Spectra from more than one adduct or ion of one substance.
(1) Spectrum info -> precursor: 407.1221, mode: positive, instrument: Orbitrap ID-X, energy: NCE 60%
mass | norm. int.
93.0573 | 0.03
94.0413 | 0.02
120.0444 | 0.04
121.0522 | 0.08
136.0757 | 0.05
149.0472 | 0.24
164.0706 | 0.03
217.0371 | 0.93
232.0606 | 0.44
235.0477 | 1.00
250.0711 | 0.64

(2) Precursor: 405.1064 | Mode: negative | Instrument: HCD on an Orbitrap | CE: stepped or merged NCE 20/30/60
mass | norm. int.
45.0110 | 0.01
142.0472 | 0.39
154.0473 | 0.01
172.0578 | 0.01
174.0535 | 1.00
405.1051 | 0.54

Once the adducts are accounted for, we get 406.1148 from 407.1221 as [M+H]+; 406.1137 from 405.1064 as [M-H]-.
1. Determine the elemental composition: C20H17F3N2O4
2. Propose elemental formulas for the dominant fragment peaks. from the [M-H]- precursor, 174.0535 C8H7F3N-; 142.0472 C7H6F2N-
3. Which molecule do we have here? Tasquinimod
4. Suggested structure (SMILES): c1cc(C(F)(F)F)ccc1N(C)C(=O)c1c(O)c2c(OC)cccc2n(C)c1=O
